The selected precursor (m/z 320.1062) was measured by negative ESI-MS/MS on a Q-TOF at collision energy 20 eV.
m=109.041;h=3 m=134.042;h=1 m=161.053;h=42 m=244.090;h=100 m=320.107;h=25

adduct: [M-H]-
neutral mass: 321.1125
candidate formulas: C15H22ClF2NS (+1.6 ppm), C15H16FN3O4 (+3.1 ppm), C12H21Cl2N5O (+3.6 ppm), C15H16F5NO (-5.4 ppm), C13H16ClN7O (+9.3 ppm); 53 CHNOPSFCl formulas within 10 ppm
formula: C15H16FN3O4
smiles: COCC(C)(NC(=O)c1ccn(-c2cccc(F)c2)n1)C(=O)O
